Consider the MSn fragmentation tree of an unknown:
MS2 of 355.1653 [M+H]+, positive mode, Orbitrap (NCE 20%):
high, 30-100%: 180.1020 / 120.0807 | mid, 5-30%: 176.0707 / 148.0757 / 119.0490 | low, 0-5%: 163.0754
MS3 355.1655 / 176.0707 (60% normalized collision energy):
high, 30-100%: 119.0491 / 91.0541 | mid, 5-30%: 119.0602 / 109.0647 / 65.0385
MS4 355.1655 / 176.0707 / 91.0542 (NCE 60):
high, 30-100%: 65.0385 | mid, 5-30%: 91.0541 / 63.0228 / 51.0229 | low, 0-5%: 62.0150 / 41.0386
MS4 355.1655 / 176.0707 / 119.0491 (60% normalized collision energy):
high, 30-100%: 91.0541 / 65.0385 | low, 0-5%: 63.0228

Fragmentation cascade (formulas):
C20H23N2O4+, minus C10H13NO2 gives C10H10NO2+, minus C3H3NO2 gives C7H7+
C20H23N2O4+, minus C10H13NO2 gives C10H10NO2+, minus C2H3NO gives C8H7O+
1. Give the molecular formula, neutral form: C20H22N2O4
2. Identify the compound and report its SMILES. COC(=O)C(Cc1ccccc1)NC(=O)CNC(=O)c1ccc(C)cc1
